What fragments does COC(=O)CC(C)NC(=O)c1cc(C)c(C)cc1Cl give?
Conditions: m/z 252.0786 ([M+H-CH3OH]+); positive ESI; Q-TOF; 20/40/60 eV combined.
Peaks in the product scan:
+++ (>30%): 167.0268 [C9H8ClO+]. ++ (5-30%): 77.0389 [C6H5+]; 103.0552 [C8H7+]; 139.0316 [C8H8Cl+]; 184.0526 [C9H11ClNO+]. + (<5%): 78.0469; 105.0695 [C8H9+]; 210.0684 [C11H13ClNO+].
CCS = 153.2
